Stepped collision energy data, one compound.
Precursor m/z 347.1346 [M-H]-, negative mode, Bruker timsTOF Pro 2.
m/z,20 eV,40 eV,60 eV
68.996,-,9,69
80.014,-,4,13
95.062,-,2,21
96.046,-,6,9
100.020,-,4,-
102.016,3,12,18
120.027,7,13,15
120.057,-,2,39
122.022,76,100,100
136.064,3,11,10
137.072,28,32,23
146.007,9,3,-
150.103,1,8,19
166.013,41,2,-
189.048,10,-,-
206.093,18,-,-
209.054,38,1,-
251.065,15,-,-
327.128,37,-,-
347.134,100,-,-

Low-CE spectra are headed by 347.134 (C14H18F3N4O3-); high-CE spectra are headed by 122.022 (C4H3F3N-).
Annotate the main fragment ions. 327.128 C14H17F2N4O3-, 251.065 C9H10F3N2O3-, 209.054 C7H8F3N2O2-, 206.093 C10H12N3O2-, 189.048 C7H7F2N2O2-, 166.013 C5H3F3NO2-, 150.103 C8H12N3-, 137.072 C7H9N2O-
Molecular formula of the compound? C14H19F3N4O3
Predicted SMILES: Cc1n[nH]c(C)c1C1COCCN1C(=O)CC(=O)NCC(F)(F)F
Give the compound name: 3-[3-(3,5-dimethyl-1H-pyrazol-4-yl)morpholin-4-yl]-3-oxo-N-(2,2,2-trifluoroethyl)propanamide
